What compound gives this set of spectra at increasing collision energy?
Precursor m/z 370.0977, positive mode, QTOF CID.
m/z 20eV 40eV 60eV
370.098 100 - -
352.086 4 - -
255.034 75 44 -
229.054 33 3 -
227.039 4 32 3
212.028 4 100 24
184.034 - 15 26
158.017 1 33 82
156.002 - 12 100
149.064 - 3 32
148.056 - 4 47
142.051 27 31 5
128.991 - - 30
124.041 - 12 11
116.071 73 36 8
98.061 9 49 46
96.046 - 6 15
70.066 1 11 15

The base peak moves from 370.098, C16H18ClFN3O4+, at the lowest energy to 156.002, C7H4ClFN+, at the highest.
adduct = [M+H]+
fragments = 255.034 C11H9ClFN2O2+, 229.054 C10H11ClFN2O+, 227.039 C10H9ClFN2O+, 212.028 C10H8ClFNO+, 184.034 C9H8ClFN+, 158.017 C7H6ClFN+, 156.002 C7H4ClFN+, 149.064 C9H8FN+
formula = C16H17ClFN3O4
smiles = C1(NC(=O)N2CCC(C(=O)O)C2)CCN(c2ccc(F)c(Cl)c2)C1=O
